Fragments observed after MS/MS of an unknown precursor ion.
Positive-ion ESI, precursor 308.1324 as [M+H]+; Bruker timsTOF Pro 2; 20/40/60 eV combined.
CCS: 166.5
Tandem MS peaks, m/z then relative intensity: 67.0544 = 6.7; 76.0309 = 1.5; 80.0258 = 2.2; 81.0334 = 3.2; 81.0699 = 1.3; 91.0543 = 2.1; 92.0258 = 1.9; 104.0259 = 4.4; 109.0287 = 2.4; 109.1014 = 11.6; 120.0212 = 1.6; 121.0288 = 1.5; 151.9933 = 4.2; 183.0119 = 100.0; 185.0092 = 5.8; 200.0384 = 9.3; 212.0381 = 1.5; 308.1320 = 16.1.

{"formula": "C16H21NO3S", "smiles": "c1ccc(S(C)(=O)=O)c(C(=O)NCCC2=CCCCC2)c1"}
